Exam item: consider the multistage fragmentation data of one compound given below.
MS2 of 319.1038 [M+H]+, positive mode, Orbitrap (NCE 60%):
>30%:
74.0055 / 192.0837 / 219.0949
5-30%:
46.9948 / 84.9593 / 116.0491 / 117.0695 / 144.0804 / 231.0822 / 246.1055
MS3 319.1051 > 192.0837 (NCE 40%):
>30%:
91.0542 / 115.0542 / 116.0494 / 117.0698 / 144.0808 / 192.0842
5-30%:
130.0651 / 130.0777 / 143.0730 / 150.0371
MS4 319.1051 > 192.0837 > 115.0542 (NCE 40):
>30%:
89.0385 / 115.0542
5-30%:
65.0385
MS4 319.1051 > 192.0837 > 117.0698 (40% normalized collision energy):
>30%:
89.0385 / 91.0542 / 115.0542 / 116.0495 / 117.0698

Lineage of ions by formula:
C15H19N4S2+ -(C4H5N3S)-> C11H14NS+
formula	C15H18N4S2
smiles	CSc1nncc(-c2cc3c(c(SC)n2)CCCCC3)n1
